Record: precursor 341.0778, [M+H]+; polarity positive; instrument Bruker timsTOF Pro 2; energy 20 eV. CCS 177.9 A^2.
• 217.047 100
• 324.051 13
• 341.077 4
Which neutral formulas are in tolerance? C15H14F2N2O3S (+3.5 ppm), C14H17Cl2F3N2 (-4.6 ppm), C11H13FN8S2 (+4.9 ppm), C12H21ClN2O3S2 (+6.8 ppm), C7H13ClF4N6O3 (+9.2 ppm); 115 CHNOPSFCl formulas within 10 ppm. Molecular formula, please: C15H14F2N2O3S. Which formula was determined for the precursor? C15H15F2N2O3S+. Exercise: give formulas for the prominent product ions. 324.051 C15H12F2NO3S+; 217.047 C13H7F2O+. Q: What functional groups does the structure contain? amide; sulfonamide; benzene ring; aryl fluoride. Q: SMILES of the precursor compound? NS(=O)(=O)CCNC(=O)c1ccc(-c2ccc(F)cc2)cc1F. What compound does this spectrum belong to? 3,4'-difluoro-N-(2-sulfamoylethyl)-[1,1'-biphenyl]-4-carboxamide.
